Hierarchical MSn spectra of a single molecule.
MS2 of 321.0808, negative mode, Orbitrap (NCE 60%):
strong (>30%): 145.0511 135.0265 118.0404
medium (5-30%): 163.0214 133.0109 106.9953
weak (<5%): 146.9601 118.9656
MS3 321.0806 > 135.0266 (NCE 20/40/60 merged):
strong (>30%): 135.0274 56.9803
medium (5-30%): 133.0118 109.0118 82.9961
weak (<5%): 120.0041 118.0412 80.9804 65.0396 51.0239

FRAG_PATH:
C17H13N4OS- -(C9H6N4O)-> C8H7S-
Ion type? [M-H]-
Formula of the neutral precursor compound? C17H14N4OS
Report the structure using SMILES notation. c1coc(C(CNc2ncnc3ncccc23)c2ccsc2)c1
